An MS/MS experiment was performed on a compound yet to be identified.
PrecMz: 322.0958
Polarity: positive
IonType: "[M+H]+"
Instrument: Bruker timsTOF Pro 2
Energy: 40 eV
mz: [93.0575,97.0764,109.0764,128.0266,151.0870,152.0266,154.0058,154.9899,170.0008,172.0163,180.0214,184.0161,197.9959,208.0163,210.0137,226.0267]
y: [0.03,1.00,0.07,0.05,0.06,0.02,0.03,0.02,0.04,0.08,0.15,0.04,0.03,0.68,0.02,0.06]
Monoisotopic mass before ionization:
321.0880
Loss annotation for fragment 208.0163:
C5H10N2O
Anyone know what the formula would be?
C15H16ClN3O3
Hydrogen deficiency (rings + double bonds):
9
Assigned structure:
n1(CCC(=O)Nc2cc(Cl)cc(C(=O)O)c2)nc(C)cc1C
Name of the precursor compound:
3-chloro-5-[3-(3,5-dimethyl-1H-pyrazol-1-yl)propanamido]benzoic acid
